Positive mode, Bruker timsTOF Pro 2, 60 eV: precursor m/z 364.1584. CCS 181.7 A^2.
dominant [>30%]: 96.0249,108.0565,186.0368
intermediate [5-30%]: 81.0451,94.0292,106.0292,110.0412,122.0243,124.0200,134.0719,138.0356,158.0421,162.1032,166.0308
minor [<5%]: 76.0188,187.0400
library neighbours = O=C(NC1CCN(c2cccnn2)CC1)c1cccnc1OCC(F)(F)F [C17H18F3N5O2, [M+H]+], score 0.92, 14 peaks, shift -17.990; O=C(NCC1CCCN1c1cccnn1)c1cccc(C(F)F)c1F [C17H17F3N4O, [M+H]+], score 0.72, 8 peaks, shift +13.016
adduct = [M+H]+
formula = C17H19F2N5O2
smiles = O=C(NC1CCN(c2cccnn2)CC1)c1cccnc1OCC(F)F
name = 2-(2,2-difluoroethoxy)-N-[1-(pyridazin-3-yl)piperidin-4-yl]pyridine-3-carboxamide
